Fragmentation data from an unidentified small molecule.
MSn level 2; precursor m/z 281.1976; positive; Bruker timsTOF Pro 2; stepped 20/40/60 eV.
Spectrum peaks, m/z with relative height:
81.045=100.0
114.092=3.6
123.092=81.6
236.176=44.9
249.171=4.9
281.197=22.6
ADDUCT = [M+H]+
FORMULA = C14H24N4O2
SMILES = COCC1(C(N)=O)CCCN1Cc1ccn(C(C)C)n1
